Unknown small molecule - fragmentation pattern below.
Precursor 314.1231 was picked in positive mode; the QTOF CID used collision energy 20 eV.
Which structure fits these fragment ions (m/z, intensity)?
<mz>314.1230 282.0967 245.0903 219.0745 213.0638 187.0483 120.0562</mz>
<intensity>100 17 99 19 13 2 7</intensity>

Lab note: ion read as [M+H]+, so M = 314.1231 - 1.0073 = 313.1158 Da.
36 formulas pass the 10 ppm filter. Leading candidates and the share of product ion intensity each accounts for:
C14H19NO7 -1.0 ppm, 100%
C13H14F3N5O +2.5 ppm, 100%
C15H23NO2S2 -3.8 ppm, 100%
C15H15N5O3 -5.3 ppm, 100%
Fragment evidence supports C13H14F3N5O and C14H19NO7 equally; accepted formula C13H14F3N5O at +2.5 ppm with RDBE 8.
Main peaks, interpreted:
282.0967 C12H11F3N5+, loss of methanol (CH4O)
245.0903 C11H12F3N2O+, loss of C2H3N3
219.0745 C9H10F3N2O+, loss of C4H5N3
213.0638 C10H8F3N2+, loss of C3H7N3O
Substructure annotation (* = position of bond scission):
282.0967 *C1CC(c2ncn[nH]2)N(c2cccc(C(F)(F)F)n2)C1
245.0903 *C1CC(OC)CN1c1cccc(C(F)(F)F)n1
219.0745 *C(CN(*)c1cccc(C(F)(F)F)n1)OC
213.0638 *C1CC(*)N(c2cccc(C(F)(F)F)n2)C1
Compound: COC1CC(c2ncn[nH]2)N(c2cccc(C(F)(F)F)n2)C1; Formula: C13H14F3N5O
